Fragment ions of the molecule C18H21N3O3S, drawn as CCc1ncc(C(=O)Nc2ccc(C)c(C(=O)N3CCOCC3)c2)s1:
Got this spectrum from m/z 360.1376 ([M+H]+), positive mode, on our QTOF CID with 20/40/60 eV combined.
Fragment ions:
77.039 2
79.054 2
107.050 2
112.022 30
132.045 3
140.017 33
142.014 2
162.038 6
190.033 22
245.075 13
273.070 100
275.068 7
360.139 28
CCS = 188.8
